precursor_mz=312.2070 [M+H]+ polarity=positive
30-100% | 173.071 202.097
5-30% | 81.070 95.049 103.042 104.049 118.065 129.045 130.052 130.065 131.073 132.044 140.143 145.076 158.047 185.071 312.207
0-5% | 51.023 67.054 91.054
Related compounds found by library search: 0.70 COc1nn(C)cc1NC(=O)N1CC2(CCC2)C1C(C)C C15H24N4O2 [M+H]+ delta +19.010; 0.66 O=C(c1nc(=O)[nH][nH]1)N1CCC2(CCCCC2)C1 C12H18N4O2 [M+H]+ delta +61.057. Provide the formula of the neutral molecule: C19H25N3O. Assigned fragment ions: 202.097 C11H12N3O+; 173.071 C10H9N2O+; 158.047 C9H6N2O+. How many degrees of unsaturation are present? 9. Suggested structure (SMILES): Cn1ccc2ccc(NC(=O)N3CC4CCCCCCC43)cc21. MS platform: Orbitrap ID-X, MSn scans merged into one pseudo-MS2. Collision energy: merged NCE 20/30/40/60.
